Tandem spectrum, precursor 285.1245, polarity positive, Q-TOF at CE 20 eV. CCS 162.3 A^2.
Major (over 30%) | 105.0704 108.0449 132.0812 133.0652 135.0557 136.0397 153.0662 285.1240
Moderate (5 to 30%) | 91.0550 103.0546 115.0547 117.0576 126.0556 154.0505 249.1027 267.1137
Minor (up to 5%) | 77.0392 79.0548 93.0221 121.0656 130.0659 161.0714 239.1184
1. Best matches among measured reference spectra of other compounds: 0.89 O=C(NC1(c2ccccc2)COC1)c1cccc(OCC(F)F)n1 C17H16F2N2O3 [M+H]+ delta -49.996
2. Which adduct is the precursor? [M+H]+
3. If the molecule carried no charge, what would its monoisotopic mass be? 284.1161
4. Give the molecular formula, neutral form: C16H16N2O3
5. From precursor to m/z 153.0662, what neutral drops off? C9H8O
6. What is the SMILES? COc1cccc(C(=O)NC2(c3ccccc3)COC2)n1
